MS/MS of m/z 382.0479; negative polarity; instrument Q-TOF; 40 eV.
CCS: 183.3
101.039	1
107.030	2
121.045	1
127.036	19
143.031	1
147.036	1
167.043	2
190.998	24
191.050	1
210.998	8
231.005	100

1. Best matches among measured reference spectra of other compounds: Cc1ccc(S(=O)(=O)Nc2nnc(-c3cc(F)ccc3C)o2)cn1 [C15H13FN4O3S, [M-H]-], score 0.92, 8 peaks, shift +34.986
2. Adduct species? [M-H]-
3. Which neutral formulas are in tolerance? C16H12F3N3O3S (+0.1 ppm), C17H5F4N7 (+2.4 ppm), C16H9F4N3O4 (+5.9 ppm); 180 CHNOPSFCl formulas within 10 ppm
4. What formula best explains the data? C16H12F3N3O3S
5. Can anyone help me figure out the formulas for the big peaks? 190.998 C7H5F2O2S-; 127.036 C7H5F2-
6. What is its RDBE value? 11
7. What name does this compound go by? 3-(difluoromethyl)-N-[5-(5-fluoro-2-methylphenyl)-1,3,4-oxadiazol-2-yl]benzene-1-sulfonamide
8. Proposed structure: Cc1ccc(F)cc1-c1nnc(NS(=O)(=O)c2cccc(C(F)F)c2)o1
